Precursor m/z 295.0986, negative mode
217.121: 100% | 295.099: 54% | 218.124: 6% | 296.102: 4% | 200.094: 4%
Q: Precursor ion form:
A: [M-H]-
Q: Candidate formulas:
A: C11H16N6O2S (+1.1 ppm), C10H18ClF5N2 (-6.7 ppm), C11H18F6S (+8.6 ppm); 38 CHNOPSFCl formulas within 10 ppm
Q: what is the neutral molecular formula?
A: C11H16N6O2S
Q: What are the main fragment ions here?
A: 217.121 C10H13N6-; 200.094 C10H10N5-
Q: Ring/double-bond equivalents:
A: 7
Q: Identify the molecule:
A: N-{[(2R)-1-methanesulfonylpyrrolidin-2-yl]methyl}-7H-purin-6-amine
Q: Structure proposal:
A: CS(=O)(=O)N1CCCC1CNc1ncnc2nc[nH]c12
Q: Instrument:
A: Bruker timsTOF Pro 2
Q: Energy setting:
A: 20 eV
Q: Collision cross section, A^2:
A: 163.8
